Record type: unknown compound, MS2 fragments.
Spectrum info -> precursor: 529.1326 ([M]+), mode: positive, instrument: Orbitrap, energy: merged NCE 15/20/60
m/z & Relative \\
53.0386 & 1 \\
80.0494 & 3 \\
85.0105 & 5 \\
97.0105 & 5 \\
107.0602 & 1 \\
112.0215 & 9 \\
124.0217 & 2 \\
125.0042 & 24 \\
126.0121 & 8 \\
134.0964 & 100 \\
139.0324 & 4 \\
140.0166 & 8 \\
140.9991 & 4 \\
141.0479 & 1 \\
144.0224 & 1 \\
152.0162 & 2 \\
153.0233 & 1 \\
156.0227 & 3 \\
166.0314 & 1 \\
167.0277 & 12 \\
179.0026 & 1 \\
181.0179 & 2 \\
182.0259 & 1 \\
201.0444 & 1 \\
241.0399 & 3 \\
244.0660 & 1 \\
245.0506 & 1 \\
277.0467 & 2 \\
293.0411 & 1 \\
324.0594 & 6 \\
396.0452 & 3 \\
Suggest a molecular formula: C23H25N6O5S2+
Proper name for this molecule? Cefquinome
Report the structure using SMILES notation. CON=C(C(=O)NC1C(=O)N2C(C(=O)O)=C(C[n+]3cccc4c3CCCC4)CSC12)c1csc(N)n1
